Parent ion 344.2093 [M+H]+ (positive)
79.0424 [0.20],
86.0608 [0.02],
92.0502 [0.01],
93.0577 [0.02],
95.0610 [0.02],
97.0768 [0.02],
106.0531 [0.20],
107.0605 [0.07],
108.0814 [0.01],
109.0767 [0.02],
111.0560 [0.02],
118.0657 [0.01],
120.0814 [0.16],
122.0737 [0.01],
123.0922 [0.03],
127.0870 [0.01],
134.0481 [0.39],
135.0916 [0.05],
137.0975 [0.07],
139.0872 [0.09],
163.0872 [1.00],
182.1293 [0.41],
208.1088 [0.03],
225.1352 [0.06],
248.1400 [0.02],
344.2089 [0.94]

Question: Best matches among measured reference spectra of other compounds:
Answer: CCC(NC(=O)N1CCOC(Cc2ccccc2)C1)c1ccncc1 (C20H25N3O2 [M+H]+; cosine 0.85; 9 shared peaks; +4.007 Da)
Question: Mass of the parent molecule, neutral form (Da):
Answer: 343.2008
Question: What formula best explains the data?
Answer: C18H25N5O2
Question: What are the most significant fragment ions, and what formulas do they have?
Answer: 182.1293 C9H16N3O+; 163.0872 C9H11N2O+; 79.0424 C5H5N+
Question: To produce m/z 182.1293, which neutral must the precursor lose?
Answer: C9H10N2O
Question: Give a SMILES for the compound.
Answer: c1(C(CC)NC(=O)N2CCOC(c3cnn(CC)c3)C2)ccncc1
Question: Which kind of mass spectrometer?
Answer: Bruker timsTOF Pro 2
Question: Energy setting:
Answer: 20/40/60 eV combined
Question: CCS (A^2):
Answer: 183.4
